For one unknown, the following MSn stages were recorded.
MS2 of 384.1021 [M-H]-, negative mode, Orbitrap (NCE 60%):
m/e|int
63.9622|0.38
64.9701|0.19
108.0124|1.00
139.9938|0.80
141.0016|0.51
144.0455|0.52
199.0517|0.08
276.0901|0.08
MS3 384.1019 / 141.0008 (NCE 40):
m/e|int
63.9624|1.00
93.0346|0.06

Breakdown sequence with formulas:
C19H18N3O4S-, minus C13H13N3O2 gives C6H5O2S-
Q: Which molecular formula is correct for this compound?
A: C19H19N3O4S
Q: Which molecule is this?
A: 4-(dimethylsulfamoyl)-N-{[2-(furan-2-yl)pyridin-4-yl]methyl}benzamide
Q: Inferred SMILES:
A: CN(C)S(=O)(=O)c1ccc(C(=O)NCc2ccnc(-c3ccco3)c2)cc1
